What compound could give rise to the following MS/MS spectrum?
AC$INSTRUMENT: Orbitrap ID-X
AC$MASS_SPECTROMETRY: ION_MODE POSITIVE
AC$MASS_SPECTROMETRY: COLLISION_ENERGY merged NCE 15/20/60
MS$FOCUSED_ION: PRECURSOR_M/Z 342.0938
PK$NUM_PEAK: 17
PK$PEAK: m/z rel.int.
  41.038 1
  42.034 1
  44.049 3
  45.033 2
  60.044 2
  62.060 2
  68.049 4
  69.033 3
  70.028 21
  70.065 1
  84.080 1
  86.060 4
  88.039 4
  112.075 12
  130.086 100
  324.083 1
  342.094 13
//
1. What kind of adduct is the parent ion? [M+H]+
2. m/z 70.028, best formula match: C3H4NO+
3. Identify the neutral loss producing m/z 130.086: C8H8N2OS2
4. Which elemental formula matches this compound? C14H19N3O3S2
5. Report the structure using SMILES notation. Cc1sc2nc(SCCCC(=O)NCCO)[nH]c(=O)c2c1C
